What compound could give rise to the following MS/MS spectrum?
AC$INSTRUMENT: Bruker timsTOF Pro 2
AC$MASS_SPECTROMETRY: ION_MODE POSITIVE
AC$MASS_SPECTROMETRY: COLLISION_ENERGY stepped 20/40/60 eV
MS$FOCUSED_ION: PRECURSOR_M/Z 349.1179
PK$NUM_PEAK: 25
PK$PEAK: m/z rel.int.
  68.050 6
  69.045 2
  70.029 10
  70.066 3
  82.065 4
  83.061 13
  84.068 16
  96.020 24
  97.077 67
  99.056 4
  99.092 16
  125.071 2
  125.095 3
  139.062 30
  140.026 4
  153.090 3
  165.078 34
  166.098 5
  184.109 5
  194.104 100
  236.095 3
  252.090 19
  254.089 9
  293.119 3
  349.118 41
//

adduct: [M+H]+
formula: C15H17ClN6O2
smiles: [nH]1cc(C(=O)N2CCN(CC(=O)Nc3ccccc3Cl)CC2)nn1
